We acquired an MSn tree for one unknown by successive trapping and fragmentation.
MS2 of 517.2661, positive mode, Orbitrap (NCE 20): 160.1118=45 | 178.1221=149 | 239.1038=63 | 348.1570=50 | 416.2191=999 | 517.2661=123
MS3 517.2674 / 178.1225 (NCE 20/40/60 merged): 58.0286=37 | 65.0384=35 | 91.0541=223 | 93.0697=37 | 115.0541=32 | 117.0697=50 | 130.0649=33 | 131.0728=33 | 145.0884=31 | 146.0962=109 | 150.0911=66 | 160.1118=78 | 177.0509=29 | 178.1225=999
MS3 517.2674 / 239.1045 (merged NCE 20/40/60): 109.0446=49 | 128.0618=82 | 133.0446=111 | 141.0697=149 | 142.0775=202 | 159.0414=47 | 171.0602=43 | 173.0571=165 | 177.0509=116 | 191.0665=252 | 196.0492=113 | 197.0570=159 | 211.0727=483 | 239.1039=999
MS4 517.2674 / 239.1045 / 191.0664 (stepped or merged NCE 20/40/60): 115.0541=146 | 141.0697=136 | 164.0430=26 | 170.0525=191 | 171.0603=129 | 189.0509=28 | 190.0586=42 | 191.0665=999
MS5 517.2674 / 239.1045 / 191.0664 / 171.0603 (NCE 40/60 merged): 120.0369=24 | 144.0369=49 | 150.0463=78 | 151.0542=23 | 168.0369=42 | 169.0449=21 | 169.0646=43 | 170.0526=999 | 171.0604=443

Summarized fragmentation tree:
C29H36F3N2O3+, minus C18H20F3NO2 gives C11H16NO+
C29H36F3N2O3+, minus C15H22N2O3 gives C14H14F3+, minus C2H5F gives C12H9F2+, minus FH gives C12H8F+
1. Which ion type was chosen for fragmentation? [M+H]+
2. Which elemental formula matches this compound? C29H35F3N2O3
3. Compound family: Benzenoids > Benzene and substituted derivatives > Trifluoromethylbenzenes
4. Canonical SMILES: CCc1cc(C(C)=NOCc2ccc(C3CCCCC3)c(C(F)(F)F)c2)ccc1CN1CC(C(=O)O)C1
5. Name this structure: Siponimod
